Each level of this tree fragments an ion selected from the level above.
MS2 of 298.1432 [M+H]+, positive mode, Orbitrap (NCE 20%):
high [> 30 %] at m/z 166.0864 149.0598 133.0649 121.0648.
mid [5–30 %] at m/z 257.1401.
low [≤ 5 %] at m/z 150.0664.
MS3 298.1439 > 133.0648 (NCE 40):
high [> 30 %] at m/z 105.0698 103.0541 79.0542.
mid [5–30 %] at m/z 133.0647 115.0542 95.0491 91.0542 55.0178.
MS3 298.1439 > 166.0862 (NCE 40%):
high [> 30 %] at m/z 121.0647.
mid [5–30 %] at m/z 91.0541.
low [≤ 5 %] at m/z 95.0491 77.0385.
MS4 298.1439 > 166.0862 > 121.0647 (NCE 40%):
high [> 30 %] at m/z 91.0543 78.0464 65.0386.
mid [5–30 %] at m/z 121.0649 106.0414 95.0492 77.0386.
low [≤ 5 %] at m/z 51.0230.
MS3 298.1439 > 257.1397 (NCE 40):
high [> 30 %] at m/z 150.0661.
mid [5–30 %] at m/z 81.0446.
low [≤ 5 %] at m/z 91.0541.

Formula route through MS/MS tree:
C18H20NO3+ -(C9H11NO2)-> C9H9O+
C18H20NO3+ -(C9H8O)-> C9H12NO2+ -(CH3NO)-> C8H9O+
C18H20NO3+ -(C2HO)-> C16H19NO2+
1. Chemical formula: C18H19NO3
2. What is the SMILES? COc1cccc(CC(=O)NC2c3ccccc3CC2O)c1
